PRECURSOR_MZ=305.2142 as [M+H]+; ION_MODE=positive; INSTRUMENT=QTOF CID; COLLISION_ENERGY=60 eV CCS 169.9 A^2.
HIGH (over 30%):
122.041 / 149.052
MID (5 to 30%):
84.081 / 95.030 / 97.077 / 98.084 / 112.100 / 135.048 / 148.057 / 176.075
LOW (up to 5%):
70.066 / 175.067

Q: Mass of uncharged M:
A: 304.2063
Q: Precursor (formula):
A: C17H26FN4+
Q: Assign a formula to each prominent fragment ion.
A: 176.075 C10H9FN2+; 149.052 C8H6FN2+; 122.041 C7H5FN+; 112.100 C6H12N2+; 98.084 C5H10N2+; 97.077 C5H9N2+; 95.030 C6H4F+; 84.081 C5H10N+
Q: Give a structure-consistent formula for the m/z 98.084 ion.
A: C5H10N2+
Q: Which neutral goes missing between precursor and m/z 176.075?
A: C7H17N2
Q: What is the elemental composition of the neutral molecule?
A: C17H25FN4
Q: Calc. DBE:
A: 7
Q: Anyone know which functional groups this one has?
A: tertiary amine, aniline nitrogen, nitrile, benzene ring, piperazine, aryl fluoride
Q: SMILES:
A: CCN1CCN(CC(C)CNc2ccc(F)cc2C#N)CC1
Q: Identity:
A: 2-({2-[(4-ethylpiperazin-1-yl)methyl]propyl}amino)-5-fluorobenzonitrile
